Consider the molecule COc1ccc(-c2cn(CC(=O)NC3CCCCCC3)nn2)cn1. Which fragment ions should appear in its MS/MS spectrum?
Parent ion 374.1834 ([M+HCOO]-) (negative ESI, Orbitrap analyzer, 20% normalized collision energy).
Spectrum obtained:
{44.9980, 65} {161.0721, 3} {204.0779, 5} {285.1484, 23} {300.1719, 93} {328.1781, 100}(C17H22N5O2-)
